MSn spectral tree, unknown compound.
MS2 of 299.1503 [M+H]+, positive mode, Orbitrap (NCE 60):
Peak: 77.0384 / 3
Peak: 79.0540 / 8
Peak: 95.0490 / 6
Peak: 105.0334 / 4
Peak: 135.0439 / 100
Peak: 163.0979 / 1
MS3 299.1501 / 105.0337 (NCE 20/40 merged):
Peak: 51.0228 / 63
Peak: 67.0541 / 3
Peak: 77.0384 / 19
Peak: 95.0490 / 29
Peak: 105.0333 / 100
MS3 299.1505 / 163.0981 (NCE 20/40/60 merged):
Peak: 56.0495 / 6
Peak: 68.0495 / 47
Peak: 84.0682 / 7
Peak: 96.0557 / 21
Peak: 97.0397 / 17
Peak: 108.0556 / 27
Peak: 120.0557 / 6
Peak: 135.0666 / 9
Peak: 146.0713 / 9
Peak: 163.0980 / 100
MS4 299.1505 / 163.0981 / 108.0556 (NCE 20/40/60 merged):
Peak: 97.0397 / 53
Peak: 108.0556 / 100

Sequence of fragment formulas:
C16H19N4O2+, minus C9H14N4O gives C7H5O+
C16H19N4O2+, minus C8H8O2 gives C8H11N4+, minus C3H5N gives C5H6N3+
Formula: C16H18N4O2
Smiles: c1cnc(N2CCN(Cc3ccc4c(c3)OCO4)CC2)nc1
Name: piribedil
